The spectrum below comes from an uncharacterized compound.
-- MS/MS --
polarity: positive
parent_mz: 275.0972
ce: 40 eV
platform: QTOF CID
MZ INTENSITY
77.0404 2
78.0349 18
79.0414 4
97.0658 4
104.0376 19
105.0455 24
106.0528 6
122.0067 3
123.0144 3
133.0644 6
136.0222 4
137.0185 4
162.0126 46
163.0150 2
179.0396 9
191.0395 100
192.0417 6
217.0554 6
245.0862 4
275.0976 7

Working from [M+H]+: M = 275.0972 - 1.0073 = 274.0899 Da.
10 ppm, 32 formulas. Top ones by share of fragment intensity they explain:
C7H13F3N4O4 +3.8 ppm, 71%
C13H14N4OS +4.0 ppm, 95%
C12H16ClFN2O2 +5.4 ppm, 89%
C11H16FN2O3P +6.1 ppm, 89%
C10H12F2N4O3 +7.9 ppm, 92%
Scoring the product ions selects C13H14N4OS (mass error +4.0 ppm, RDBE 9).
Diagnostic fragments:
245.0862 C12H13N4S+, loss of formaldehyde (CH2O)
217.0554 C10H9N4S+, loss of C3H6O
191.0395 C8H7N4S+, loss of C5H8O
179.0396 C7H7N4S+, loss of C6H8O
162.0126 C7H4N3S+, loss of C6H11NO
137.0185 C6H5N2S+, loss of C7H10N2O
97.0658 C6H9O+, loss of C7H6N4S
78.0349 C5H4N+, loss of C8H11N3OS
Substructure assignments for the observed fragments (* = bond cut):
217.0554 *C1(*)CN(c2nnc(-c3ccccn3)s2)C1
179.0396 *N(*)c1nnc(-c2ccccn2)s1
162.0126 *c1nnc(-c2ccccn2)s1
97.0658 *CC1(C*)CCOC1
So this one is 2-[5-(pyridin-2-yl)-1,3,4-thiadiazol-2-yl]-6-oxa-2-azaspiro[3.4]octane, C13H14N4OS, with SMILES c1ccc(-c2nnc(N3CC4(CCOC4)C3)s2)nc1.
Isomeric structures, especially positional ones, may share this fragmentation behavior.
